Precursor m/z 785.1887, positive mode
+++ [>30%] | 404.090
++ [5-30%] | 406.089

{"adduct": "[2M+Na]+", "formula": "C16H19N3O6S", "precursor_ion": "C32H38N6NaO12S2+", "instrument": "Bruker timsTOF Pro 2", "collision_energy": "20/40/60 eV combined", "ccs": "257.4"}
